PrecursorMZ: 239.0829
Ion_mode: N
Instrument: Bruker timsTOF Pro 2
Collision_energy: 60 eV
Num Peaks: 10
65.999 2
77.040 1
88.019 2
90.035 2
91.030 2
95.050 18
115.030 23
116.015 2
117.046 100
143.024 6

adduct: [M-H]-
formula: C14H12N2O2
groups: amide; nitrile; benzene ring; furan
smiles: N(C(=O)c1ccc(CC)o1)c1ccc(C#N)cc1
name: N-(4-cyanophenyl)-5-ethylfuran-2-carboxamide
